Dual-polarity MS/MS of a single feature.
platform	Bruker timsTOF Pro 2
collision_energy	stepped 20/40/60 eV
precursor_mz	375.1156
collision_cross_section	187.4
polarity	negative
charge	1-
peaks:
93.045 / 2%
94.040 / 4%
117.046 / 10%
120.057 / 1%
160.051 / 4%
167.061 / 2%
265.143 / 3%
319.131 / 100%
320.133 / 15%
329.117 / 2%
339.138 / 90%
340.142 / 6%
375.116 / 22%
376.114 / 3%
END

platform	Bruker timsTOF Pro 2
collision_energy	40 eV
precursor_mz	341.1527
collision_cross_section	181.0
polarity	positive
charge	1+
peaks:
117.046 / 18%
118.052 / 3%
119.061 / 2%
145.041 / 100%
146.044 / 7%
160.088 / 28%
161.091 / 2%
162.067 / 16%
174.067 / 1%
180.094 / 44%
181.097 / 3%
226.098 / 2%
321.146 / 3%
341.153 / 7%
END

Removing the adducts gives 340.1462 from 375.1156 as [M+Cl]-; 340.1454 from 341.1527 as [M+H]+.
Question: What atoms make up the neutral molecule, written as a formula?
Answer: C17H17FN6O
Question: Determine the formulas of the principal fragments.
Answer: from the [M+Cl]- precursor, 339.138 C17H16FN6O-, 319.131 C17H15N6O-, 160.051 C8H6N3O-, 117.046 C7H5N2-, 94.040 C4H4N3-
Question: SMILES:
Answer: O=C(NCC1CC(F)CN1c1cccnn1)c1ccc2nccn2c1
Question: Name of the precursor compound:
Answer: N-{[(2S,4S)-4-fluoro-1-(pyridazin-3-yl)pyrrolidin-2-yl]methyl}imidazo[1,2-a]pyridine-6-carboxamide
